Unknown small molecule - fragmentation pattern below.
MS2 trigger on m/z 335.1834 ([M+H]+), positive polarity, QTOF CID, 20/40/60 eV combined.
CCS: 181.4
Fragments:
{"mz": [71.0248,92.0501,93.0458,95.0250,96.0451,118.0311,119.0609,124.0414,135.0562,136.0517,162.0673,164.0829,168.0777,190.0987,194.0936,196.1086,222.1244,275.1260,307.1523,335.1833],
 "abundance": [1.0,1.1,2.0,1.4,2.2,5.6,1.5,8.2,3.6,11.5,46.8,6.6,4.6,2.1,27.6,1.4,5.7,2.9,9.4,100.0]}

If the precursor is [M+H]+, then M = 335.1834 - 1.0073 = 334.1761 Da.
Formula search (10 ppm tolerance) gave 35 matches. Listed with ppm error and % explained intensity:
C15H22N6O3 +2.3 ppm, 92%
C13H19FN10 -5.1 ppm, 82%
C15H22F4N4 -5.8 ppm, 77%
C14H26N2O7 +6.4 ppm, 85%
C16H31O3PS +8.9 ppm, 74%
Record: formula C15H22N6O3; mass accuracy +2.3 ppm; RDBE 8; chosen by fragment support.
Peak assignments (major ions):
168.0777 C7H10N3O2+, loss of C8H13N3O
164.0829 C8H10N3O+, loss of C7H13N3O2
162.0673 C8H8N3O+, loss of C7H15N3O2
136.0517 C6H6N3O+, loss of C9H17N3O2
135.0562 C7H7N2O+, loss of C8H16N4O2
Substructure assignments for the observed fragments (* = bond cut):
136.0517 *N(*)c1cc(OCC)ncn1
What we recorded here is 3-[(2S,4S)-1-(6-ethoxypyrimidin-4-yl)-4-methoxypyrrolidin-2-yl]-4-ethyl-4,5-dihydro-1H-1,2,4-triazol-5-one, with formula C15H22N6O3 and SMILES n1[nH]c(=O)n(CC)c1C1CC(OC)CN1c1cc(OCC)ncn1.
